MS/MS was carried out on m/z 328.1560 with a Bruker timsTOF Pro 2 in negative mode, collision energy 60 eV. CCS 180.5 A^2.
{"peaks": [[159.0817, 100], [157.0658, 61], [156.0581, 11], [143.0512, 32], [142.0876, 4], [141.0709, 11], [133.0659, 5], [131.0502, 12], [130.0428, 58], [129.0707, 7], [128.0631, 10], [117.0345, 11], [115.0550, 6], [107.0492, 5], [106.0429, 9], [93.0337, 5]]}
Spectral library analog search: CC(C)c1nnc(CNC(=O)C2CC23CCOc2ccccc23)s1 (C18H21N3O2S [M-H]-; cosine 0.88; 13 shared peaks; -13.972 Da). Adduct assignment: [M-H]-. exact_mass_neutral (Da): 329.1627. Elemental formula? C19H23NO4. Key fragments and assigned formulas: 159.0817 C11H11O-, 157.0658 C11H9O-, 130.0428 C9H6O-. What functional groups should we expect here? carboxylic acid; amide; benzene ring; pyrrolidine. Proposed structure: CC1CN(C(=O)C2CC23CCOc2ccccc23)CC1(C)C(=O)O.
